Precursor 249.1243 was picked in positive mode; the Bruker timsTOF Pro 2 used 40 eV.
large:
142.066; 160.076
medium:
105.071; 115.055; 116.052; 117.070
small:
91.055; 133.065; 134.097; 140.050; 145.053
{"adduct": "[M+H]+", "formula": "C13H16N2O3", "smiles": "O=C(O)CCNC(=O)N1CCc2ccccc2C1"}
